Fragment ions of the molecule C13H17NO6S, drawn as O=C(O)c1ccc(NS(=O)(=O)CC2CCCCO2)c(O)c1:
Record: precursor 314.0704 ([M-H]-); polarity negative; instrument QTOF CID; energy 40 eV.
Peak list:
30-100%: [106.0290]
5-30%: [108.0442, 150.0190, 151.0266, 152.0352, 163.0429]
0-5%: [63.9615]
CCS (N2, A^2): 181.6
